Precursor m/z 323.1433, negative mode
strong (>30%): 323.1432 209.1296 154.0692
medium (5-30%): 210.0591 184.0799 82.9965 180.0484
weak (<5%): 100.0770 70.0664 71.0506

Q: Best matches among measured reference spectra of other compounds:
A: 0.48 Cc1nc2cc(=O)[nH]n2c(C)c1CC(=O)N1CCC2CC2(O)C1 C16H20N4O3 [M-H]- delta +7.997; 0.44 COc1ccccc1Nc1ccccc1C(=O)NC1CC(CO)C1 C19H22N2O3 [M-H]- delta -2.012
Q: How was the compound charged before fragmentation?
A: [M-H]-
Q: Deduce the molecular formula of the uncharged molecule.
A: C16H24N2O3S
Q: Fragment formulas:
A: 210.0591 C10H12NO2S-, 209.1296 C11H17N2O2-, 154.0692 C8H12NS-
Q: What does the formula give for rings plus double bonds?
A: 6
Q: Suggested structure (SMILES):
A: c1csc(C(NC(=O)NC2CC3CCC2O3)C(C)(C)CO)c1
Q: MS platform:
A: Bruker timsTOF Pro 2
Q: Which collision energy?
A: 20/40/60 eV combined
Q: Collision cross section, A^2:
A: 177.2
